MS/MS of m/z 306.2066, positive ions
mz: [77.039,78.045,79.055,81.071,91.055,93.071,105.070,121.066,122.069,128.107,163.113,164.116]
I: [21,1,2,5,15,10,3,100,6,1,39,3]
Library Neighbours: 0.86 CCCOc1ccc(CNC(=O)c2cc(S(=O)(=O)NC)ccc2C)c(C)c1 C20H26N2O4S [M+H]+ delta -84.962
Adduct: [M+H]+
Formula: C18H27NO3
Smiles: Cc1ccc(CNC(=O)C2CCC(O)CC2)c(OC(C)C)c1
Instrument: Bruker timsTOF Pro 2
Collision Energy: 20/40/60 eV combined
Ccs: 269.0
